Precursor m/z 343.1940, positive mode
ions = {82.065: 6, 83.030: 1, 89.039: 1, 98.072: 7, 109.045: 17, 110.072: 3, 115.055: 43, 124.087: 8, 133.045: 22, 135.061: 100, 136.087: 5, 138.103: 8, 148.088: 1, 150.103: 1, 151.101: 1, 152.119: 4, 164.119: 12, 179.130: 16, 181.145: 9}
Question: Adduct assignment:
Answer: [M+H]+
Question: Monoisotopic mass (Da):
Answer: 342.1856
Question: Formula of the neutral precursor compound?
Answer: C19H23FN4O
Question: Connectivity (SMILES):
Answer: CCc1nc(C2CCN(C(=O)C3CCc4cc(F)ccc43)CC2)n[nH]1
Question: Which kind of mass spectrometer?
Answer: Bruker timsTOF Pro 2
Question: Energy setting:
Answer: 60 eV
Question: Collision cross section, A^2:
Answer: 176.6
